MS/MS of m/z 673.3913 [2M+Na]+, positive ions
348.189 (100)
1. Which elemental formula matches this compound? C16H27N3O4
2. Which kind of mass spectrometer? Bruker timsTOF Pro 2
3. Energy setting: 60 eV
4. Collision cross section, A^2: 256.6
